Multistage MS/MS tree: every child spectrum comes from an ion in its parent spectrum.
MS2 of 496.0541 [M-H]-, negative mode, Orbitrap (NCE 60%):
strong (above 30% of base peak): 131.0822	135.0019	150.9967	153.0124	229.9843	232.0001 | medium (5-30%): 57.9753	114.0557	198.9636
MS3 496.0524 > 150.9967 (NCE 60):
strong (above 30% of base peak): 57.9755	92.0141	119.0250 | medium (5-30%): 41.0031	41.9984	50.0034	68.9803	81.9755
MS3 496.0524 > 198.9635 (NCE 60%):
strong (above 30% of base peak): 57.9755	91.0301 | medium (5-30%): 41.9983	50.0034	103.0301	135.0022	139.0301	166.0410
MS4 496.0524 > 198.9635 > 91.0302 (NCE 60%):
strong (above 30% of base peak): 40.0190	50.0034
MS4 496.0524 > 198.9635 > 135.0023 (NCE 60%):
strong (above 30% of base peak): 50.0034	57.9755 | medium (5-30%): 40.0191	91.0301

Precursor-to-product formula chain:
C17H18N7O5S3- -(C11H15N5O4S2)-> C6H3N2OS-
C17H18N7O5S3- -(C11H15N5O3S)-> C6H3N2O2S2- -(O2S)-> C6H3N2S-
Molecular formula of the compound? C17H19N7O5S3. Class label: Amino acids, peptides, and analogues. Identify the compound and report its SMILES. NC(N)=NCCCC(NC(=O)c1sccc1NS(=O)(=O)c1cccc2nsnc12)C(=O)O.
